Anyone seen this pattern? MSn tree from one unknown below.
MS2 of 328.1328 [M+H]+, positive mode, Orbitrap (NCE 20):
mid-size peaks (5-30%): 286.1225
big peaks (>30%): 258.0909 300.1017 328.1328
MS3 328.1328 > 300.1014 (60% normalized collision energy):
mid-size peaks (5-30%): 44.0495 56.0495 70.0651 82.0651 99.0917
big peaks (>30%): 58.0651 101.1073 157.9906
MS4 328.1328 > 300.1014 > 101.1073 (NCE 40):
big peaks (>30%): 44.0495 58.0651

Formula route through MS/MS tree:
C14H22N3O4S+ -(C2H4)-> C12H18N3O4S+ -(C7H5NO4S)-> C5H13N2+
1. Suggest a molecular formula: C14H21N3O4S
2. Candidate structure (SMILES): CCOc1ccncc1S(=O)(=O)N1CCCN(C(C)=O)CC1
3. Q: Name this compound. 1-{4-[(4-ethoxypyridin-3-yl)sulfonyl]-1,4-diazepan-1-yl}ethan-1-one
